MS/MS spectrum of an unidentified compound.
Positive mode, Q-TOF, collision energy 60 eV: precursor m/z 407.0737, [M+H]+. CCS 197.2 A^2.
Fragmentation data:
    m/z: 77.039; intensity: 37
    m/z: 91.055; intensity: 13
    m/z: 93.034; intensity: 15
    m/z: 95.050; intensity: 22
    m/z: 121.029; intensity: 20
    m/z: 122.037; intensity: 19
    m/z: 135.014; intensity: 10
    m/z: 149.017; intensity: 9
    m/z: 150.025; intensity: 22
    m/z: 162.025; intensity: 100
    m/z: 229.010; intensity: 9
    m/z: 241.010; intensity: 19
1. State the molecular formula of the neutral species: C18H18N2O5S2
2. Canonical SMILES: CCOc1ccccc1OCC(=O)Nc1nc2ccc(S(C)(=O)=O)cc2s1
